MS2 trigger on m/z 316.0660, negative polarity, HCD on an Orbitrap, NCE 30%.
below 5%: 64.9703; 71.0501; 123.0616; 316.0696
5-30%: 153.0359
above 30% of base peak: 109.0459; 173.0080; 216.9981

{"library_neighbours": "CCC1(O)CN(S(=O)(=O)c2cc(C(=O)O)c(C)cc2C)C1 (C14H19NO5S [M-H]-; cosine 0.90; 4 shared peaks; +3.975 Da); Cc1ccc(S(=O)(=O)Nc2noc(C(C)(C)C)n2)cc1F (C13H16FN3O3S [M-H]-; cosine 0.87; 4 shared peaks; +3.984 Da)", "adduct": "[M-H]-", "neutral_mass": "317.0733", "formula": "C13H16FNO5S", "fragments": "216.9981 C8H6FO4S-; 173.0080 C7H6FO2S-; 153.0359 C8H6FO2-; 109.0459 C7H6F-", "smiles": "C1(O)(CC)CN(S(=O)(=O)c2cc(C(=O)O)cc(F)c2C)C1"}
